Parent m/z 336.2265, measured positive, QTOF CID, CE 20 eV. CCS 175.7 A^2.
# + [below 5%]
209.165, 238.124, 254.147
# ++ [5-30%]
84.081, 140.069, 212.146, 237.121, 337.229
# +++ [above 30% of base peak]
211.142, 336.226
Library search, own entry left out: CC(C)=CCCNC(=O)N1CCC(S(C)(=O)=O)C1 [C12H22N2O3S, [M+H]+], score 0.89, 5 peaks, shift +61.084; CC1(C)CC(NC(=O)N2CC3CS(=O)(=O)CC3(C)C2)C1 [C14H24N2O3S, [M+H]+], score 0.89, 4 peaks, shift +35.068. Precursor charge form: [M+H]+. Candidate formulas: C12H30N7O2P (-1.9 ppm), C16H28F3N3O (+2.3 ppm), C13H30ClN7O (-2.4 ppm), C13H29N5O5 (+7.0 ppm), C15H30FN3O4 (-8.4 ppm); 16 CHNOPSFCl formulas within 10 ppm. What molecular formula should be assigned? C16H28F3N3O. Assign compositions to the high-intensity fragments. 237.121 C10H16F3N2O+; 211.142 C9H18F3N2+; 209.165 C12H21N2O+; 140.069 C5H9F3N+; 84.081 C5H10N+. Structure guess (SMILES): CCN(CC1CCN(C(=O)NC2CCCCC2)C1)CC(F)(F)F.
